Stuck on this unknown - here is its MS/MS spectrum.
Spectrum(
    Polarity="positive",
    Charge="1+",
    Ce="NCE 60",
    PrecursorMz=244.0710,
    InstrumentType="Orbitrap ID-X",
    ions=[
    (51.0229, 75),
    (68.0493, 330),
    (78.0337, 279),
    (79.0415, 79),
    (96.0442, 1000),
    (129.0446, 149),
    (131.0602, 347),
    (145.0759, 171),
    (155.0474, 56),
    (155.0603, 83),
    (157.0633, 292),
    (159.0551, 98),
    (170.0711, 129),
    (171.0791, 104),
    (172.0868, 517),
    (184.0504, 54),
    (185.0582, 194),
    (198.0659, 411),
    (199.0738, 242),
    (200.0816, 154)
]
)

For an [M+H]+ ion, the uncharged species has mass 244.0710 - 1.0073 = 243.0637 Da.
Q: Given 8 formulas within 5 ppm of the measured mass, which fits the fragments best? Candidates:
C7H10ClN7O +0.8 ppm, 42%
C10H11F2N3S -1.9 ppm, 49%
C7H9F4N3O2 +2.6 ppm, 46%
C12H9N3O3 -2.7 ppm, 100%
Evidence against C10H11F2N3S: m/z 198.0659 is matched only by C11H8N3O+ from C12H9N3O3.
With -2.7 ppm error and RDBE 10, C12H9N3O3 fits the fragments better than the alternatives.
Fragment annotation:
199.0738 C11H9N3O+, loss of CHO2
198.0659 C11H8N3O+, loss of formic acid (or H2O + CO) (CH2O2)
185.0582 C10H7N3O+, loss of C2H3O2
172.0868 C10H10N3+, loss of C2O3
157.0633 C9H7N3+, loss of C3H3O3
Here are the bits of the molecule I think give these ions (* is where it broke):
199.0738 *c1cc2c(=O)n3ccccc3nc2n1C
198.0659 *c1cc2c(=O)n3ccccc3nc2n1C
185.0582 *c1cc2c(=O)n3ccccc3nc2n1*
The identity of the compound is Cn1c(C(=O)O)cc2c(=O)n3ccccc3nc21, formula C12H9N3O3.
Similar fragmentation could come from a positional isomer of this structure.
